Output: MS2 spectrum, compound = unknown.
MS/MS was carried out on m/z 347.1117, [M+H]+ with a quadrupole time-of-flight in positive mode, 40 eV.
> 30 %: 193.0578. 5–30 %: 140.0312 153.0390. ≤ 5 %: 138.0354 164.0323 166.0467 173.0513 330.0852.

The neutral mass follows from [M+H]+ as 347.1117 - 1.0073 = 346.1044 Da.
Elemental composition C17H13F3N4O (+0.8 ppm, RDBE 12), picked from 94 formulas within 10 ppm.
Peak-by-peak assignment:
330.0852 C17H11F3N3O+, loss of ammonia (H3N)
173.0513 C10H6FN2+, loss of C7H8F2N2O
Suggested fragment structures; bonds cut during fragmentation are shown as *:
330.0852 *C(=O)c1ccc(NCc2ccn(-c3c(F)cccc3F)n2)cc1F
What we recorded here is 4-({[1-(2,6-difluorophenyl)-1H-pyrazol-3-yl]methyl}amino)-2-fluorobenzamide, with formula C17H13F3N4O and SMILES NC(=O)c1ccc(NCc2ccn(-c3c(F)cccc3F)n2)cc1F.
